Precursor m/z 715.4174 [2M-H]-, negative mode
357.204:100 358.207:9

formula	C18H26N6O2
fragments	357.204 C18H25N6O2-
instrument	Bruker timsTOF Pro 2
collision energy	20 eV
ccs	255.9
